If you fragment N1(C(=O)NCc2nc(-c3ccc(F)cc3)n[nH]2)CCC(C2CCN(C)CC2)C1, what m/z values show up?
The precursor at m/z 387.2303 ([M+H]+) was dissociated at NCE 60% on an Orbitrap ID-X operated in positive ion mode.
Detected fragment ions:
Minor (0-5%): 96.081; 98.060; 98.096; 148.056
Moderate (5-30%): 70.065; 122.040; 138.128; 152.143; 169.170; 176.062; 194.072
Major (30-100%): 195.149
